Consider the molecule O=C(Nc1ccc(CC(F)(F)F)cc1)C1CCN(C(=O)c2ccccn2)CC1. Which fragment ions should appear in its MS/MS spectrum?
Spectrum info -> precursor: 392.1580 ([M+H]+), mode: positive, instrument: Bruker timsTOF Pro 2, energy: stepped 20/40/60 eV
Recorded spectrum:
SMALL: 94.066 [C6H8N+],171.092,199.086 [C12H11N2O+],269.126 [C14H16F3N2+] | MEDIUM: 135.056 [C7H7N2O+],226.084 [C12H11F3N+] | LARGE: 78.034 [C5H4N+],106.029 [C6H4NO+],189.103,217.098 [C12H13N2O2+],392.159 [C20H21F3N3O2+]
Ion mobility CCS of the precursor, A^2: 186.9
